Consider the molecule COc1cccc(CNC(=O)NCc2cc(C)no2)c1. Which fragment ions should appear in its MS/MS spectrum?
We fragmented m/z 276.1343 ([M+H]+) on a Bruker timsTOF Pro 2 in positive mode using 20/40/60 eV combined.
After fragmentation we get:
77.0385/0.07 = C6H5+|78.0461/0.09 = C6H6+|91.0545/0.38 = C7H7+|96.0444/0.17 = C5H6NO+|113.0711/0.34 = C5H9N2O+|121.0652/1.00 = C8H9O+|139.0511/0.18 = C6H7N2O2+|276.1347/0.08 = C14H18N3O3+
Ion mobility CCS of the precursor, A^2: 163.8
